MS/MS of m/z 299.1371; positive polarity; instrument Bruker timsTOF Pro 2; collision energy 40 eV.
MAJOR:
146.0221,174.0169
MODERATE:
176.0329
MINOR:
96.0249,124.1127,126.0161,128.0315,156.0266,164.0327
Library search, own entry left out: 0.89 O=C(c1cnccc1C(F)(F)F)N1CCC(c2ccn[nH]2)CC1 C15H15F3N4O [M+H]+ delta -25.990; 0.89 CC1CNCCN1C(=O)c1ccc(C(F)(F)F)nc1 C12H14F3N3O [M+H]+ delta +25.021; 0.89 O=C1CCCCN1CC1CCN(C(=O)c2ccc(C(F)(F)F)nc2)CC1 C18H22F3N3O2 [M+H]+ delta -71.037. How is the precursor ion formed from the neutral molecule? [M+H]+. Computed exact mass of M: 298.1293. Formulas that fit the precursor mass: C10H23FN4OS2 (+0.3 ppm), C15H17F3N2O (+1.8 ppm), C8H14F4N8 (+6.9 ppm), C12H18N4O5 (+7.1 ppm); 33 CHNOPSFCl formulas within 10 ppm. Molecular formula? C15H17F3N2O. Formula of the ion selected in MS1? C15H18F3N2O+. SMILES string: O=C(c1ccc(C(F)(F)F)nc1)N1CCC(CC2CC2)C1.
